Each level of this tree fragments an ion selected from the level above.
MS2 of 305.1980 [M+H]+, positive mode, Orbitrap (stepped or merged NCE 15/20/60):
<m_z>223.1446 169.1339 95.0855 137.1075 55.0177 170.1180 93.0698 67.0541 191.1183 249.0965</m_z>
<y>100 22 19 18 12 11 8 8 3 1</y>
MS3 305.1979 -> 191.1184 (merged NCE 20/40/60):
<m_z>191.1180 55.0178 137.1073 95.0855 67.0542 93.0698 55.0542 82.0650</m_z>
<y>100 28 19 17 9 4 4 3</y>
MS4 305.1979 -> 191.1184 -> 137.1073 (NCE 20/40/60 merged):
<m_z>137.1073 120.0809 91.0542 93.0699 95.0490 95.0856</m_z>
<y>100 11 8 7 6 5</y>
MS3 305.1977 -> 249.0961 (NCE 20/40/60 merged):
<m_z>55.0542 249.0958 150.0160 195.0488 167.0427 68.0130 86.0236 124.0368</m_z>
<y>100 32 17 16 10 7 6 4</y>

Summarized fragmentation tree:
C16H25N4O2+ -(C5H10N2O)-> C11H15N2O+ -(C3H2O)-> C8H13N2+
{"formula": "C16H24N4O2", "smiles": "COCC1(c2noc(CCn3cc(C)cn3)n2)CCCCC1"}
